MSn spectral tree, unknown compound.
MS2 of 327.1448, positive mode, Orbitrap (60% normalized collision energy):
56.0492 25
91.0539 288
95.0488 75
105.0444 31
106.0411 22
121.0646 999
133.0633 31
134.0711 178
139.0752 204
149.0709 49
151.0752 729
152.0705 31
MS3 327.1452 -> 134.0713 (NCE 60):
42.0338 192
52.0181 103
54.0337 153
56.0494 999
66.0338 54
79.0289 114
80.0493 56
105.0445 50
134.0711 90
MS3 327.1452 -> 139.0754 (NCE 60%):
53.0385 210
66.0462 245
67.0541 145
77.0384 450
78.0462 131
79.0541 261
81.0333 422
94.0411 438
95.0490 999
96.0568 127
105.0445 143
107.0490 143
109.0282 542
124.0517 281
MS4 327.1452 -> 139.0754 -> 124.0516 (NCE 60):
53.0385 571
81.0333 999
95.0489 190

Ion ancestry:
C17H19N4O3+ -(C10H11NO3)-> C7H8N3+
C17H19N4O3+ -(C9H8N4O)-> C8H11O2+ -(CH3)-> C7H8O2+
{"adduct": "[M+H]+", "formula": "C17H18N4O3", "smiles": "COc1ccc(CNC(=O)c2ccc3nc(C)cn3n2)c(OC)c1", "name": "N-[(2,4-dimethoxyphenyl)methyl]-2-methylimidazo[1,2-b]pyridazine-6-carboxamide"}
